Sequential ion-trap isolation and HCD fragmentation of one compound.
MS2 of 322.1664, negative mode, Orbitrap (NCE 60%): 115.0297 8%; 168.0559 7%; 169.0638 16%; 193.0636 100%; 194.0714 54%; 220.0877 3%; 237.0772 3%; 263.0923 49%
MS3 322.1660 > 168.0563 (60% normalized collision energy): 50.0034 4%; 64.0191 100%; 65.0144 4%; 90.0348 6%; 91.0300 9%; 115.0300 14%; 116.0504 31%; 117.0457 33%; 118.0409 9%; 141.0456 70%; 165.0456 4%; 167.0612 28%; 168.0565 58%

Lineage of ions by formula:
C18H20N5O- -(C8H14N2O)-> C10H6N3-
{"adduct": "[M-H]-", "formula": "C18H21N5O", "smiles": "CC(CN(C)C)NC(=O)c1cccc2[nH]c(-c3ccncc3)nc12"}
